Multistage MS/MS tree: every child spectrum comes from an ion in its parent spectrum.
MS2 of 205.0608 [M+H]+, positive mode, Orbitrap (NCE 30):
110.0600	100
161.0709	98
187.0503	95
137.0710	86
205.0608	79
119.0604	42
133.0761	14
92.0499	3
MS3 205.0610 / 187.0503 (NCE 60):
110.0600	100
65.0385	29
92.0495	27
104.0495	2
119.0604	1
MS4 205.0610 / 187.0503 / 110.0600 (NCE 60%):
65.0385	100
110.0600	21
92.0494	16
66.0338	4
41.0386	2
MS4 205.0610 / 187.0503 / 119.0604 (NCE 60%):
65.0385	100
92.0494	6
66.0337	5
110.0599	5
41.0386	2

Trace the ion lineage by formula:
C10H9N2O3+, minus H2O gives C10H7N2O2+, minus C3O2 gives C7H7N2+
FORMULA: C10H8N2O3
SMILES: Cc1ccn2c(=O)c(C(=O)O)cnc2c1
